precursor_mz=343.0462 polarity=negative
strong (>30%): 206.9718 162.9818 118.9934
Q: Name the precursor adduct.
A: [M-H]-
Q: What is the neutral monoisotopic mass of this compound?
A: 344.0536
Q: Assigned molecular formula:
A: C14H18BrFN2O2
Q: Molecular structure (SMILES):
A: Cc1c(Br)cc(F)cc1C(=O)N(CC(N)=O)CC(C)C
Q: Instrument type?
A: Orbitrap ID-X
Q: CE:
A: stepped or merged NCE 20/30/60
